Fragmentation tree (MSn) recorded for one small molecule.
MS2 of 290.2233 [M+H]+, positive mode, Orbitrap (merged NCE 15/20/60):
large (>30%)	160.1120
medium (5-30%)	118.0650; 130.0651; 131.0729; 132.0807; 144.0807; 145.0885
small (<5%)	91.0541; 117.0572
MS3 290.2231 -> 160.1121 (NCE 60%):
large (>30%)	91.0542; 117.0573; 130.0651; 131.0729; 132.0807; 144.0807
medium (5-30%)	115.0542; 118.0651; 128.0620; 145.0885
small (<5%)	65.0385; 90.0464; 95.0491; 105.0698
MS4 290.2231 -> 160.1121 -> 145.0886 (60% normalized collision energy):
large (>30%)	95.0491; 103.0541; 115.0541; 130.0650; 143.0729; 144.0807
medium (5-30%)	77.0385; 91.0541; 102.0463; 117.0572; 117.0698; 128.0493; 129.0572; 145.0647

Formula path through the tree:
C17H28N3O+ -(C6H14N2O)-> C11H14N+ -(CH3)-> C10H11N+
{"formula": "C17H27N3O", "smiles": "CC(C)NC(=O)CCNC1CCCN(C)c2ccccc21"}
